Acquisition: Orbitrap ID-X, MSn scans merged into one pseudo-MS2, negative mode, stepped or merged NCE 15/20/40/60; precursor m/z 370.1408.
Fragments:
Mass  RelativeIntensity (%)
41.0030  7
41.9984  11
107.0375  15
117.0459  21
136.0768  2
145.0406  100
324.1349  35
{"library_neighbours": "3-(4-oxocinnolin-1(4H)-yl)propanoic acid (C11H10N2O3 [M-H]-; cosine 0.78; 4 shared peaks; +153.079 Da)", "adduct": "[M+HCOO]-", "neutral_mass": "325.1426", "formula": "C18H19N3O3", "precursor_ion": "C19H20N3O5-", "neutral_losses": "CH2O2 (formic acid from the adduct) to 324.1349", "smiles": "CCOc1ccc(NC(=O)CC2Nc3ccccc3NC2=O)cc1"}
